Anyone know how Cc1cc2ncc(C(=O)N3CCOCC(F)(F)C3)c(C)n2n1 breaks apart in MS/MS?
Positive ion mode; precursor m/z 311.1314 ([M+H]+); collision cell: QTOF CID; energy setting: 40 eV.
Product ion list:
LARGE (over 30%) | 146.0715, 174.0665
MEDIUM (5 to 30%) | 119.0604
SMALL (up to 5%) | 78.0343, 105.0454, 120.0593, 138.0732, 176.0819
CCS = 168.3
